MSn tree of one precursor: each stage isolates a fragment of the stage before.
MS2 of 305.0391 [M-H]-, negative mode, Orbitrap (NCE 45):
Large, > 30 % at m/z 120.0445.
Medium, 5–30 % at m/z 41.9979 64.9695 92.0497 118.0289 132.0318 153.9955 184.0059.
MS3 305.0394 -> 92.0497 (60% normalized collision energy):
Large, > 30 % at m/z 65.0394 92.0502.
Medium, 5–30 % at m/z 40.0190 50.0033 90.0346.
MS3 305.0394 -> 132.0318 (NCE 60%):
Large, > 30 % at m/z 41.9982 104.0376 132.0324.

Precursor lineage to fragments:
C14H10FN2O3S- -(C8H4FNO3S)-> C6H6N-
Question: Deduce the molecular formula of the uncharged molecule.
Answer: C14H11FN2O3S
Question: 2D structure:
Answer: O=C1Nc2ccccc2S(=O)(=O)N1Cc1ccc(F)cc1
